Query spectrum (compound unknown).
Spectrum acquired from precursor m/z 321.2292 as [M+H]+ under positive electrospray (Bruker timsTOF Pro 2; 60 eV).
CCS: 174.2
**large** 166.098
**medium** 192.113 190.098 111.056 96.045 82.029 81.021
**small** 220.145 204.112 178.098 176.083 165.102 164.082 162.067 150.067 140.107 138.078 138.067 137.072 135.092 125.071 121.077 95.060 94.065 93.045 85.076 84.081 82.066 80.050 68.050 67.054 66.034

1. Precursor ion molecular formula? C17H29N4O2+
2. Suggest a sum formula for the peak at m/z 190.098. C10H12N3O+
3. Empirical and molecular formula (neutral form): C17H28N4O2
4. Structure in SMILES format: C1(C)CN(C2CCN(c3nc(C)nc(OC)c3C)CC2)CCO1
5. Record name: 4-[1-(6-methoxy-2,5-dimethylpyrimidin-4-yl)piperidin-4-yl]-2-methylmorpholine
